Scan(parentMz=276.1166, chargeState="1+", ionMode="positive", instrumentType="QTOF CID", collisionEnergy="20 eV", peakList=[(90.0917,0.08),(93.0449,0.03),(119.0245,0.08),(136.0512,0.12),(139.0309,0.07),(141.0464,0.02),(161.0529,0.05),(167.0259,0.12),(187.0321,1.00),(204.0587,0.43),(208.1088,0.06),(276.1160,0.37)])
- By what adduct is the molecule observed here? [M+H]+
- Monoisotopic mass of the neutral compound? 275.1081
- Formulas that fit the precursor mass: C11H15F2N3O3 (+4.3 ppm), C8H20Cl2FN5 (+4.9 ppm), C15H18NO2P (+6.6 ppm); 24 CHNOPSFCl formulas within 10 ppm
- Assigned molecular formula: C11H15F2N3O3
- Name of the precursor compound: 1-[6-(difluoromethoxy)pyridin-3-yl]-3-(1-hydroxy-2-methylpropan-2-yl)urea
- Resolved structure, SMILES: CC(C)(CO)NC(=O)Nc1ccc(OC(F)F)nc1
